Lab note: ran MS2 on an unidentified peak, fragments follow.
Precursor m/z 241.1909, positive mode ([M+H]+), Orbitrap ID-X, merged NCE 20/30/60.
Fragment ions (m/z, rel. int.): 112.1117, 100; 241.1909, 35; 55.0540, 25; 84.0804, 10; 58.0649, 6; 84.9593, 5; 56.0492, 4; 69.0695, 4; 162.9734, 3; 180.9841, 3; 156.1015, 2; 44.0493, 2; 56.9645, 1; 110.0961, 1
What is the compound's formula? C13H24N2O2
Predicted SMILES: CCN1CCC(N2CCC(C(=O)O)CC2)CC1
